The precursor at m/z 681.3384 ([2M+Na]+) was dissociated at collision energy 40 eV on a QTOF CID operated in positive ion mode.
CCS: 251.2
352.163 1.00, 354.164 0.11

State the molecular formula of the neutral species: C18H23N3O3. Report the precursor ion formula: C36H46N6NaO6+. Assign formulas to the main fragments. 352.163 C18H23N3NaO3+.
